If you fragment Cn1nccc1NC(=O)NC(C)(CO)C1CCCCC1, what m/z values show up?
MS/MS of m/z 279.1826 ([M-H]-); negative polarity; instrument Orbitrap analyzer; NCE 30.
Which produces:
m/z,rel_int
182.118,100
96.056,63
41.998,46
